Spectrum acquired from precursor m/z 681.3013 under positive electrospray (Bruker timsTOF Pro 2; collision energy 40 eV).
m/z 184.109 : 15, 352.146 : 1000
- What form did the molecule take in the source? [2M+Na]+
- What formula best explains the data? C18H23N3OS
- Deduced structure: Cc1csc(C(C)NC(=O)NC2(c3ccccc3)CC2(C)C)n1
- So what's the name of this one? 3-(2,2-dimethyl-1-phenylcyclopropyl)-1-[1-(4-methyl-1,3-thiazol-2-yl)ethyl]urea
